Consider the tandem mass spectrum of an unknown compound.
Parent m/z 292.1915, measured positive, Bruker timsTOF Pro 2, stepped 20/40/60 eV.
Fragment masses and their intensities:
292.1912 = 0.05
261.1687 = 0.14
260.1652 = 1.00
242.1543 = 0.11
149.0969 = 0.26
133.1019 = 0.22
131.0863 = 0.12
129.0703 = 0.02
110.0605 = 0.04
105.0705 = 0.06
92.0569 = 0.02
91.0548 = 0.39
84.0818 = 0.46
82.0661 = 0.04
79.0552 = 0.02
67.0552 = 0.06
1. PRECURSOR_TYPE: [M+H]+
2. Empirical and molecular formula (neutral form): C17H25NO3
3. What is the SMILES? C1CCC1(CNC(=O)C(C)(O)C(C)c1ccccc1)OC
4. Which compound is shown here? 2-hydroxy-N-[(1-methoxycyclobutyl)methyl]-2-methyl-3-phenylbutanamide
